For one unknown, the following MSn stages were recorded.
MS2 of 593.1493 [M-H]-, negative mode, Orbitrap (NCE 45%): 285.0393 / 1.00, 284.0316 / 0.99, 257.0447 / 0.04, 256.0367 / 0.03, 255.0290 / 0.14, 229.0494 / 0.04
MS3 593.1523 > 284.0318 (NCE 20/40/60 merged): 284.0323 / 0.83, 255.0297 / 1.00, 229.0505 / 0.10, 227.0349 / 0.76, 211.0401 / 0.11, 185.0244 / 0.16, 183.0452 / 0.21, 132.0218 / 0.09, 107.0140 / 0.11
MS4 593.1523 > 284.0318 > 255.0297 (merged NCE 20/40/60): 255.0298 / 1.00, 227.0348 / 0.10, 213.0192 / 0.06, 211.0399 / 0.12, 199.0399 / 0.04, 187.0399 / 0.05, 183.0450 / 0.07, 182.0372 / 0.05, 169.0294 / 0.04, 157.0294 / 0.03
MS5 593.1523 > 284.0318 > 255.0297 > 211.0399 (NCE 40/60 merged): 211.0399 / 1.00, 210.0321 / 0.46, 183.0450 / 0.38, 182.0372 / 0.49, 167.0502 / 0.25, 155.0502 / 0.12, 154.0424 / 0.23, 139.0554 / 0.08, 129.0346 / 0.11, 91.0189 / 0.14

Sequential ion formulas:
C27H29O15- -(C12H21O9)-> C15H8O6- -(CHO)-> C14H7O5- -(CO2)-> C13H7O3-
Question: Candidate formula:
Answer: C27H30O15
Question: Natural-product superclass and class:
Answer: Shikimates and Phenylpropanoids > Flavonoids > Flavonols
Question: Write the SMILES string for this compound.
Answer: c1(O)ccc(-c2oc3cc(O)cc(O)c3c(=O)c2OC2OC(COC3OC(C)C(O)C(O)C3O)C(O)C(O)C2O)cc1
Question: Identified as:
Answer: Nicotiflorin
Question: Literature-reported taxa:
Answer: Ginkgo biloba, Camellia sinensis, Prunus avium and others
